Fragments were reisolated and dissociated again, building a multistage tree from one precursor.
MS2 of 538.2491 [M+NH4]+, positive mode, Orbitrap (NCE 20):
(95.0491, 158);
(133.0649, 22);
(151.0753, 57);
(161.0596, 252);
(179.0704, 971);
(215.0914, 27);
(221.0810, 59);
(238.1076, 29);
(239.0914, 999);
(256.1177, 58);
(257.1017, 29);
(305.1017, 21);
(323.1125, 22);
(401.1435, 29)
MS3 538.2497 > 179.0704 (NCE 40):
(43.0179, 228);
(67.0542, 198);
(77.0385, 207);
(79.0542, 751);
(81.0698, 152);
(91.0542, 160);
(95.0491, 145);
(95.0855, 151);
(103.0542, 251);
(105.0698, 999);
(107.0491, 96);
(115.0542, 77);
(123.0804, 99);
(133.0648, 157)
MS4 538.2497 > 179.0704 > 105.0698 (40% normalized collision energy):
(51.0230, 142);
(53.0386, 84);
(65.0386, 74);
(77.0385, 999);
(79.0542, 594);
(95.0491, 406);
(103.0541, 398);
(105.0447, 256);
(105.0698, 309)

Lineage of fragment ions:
C23H40NO13+ -(C13H29NO10)-> C10H11O3+ -(C2H2O3)-> C8H9+
MolecularFormula: C23H36O13. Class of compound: Lipids and lipid-like molecules > Prenol lipids > Terpene glycosides. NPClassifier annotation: Terpenoids / Monoterpenoids / Iridoids monoterpenoids. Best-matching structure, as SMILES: CC(=O)OCC1(O)C(O)CC2C(COC3OC(CO)C(O)C(O)C3O)=COC(OC(=O)CC(C)C)C21. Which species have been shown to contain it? Viburnum suspensum.
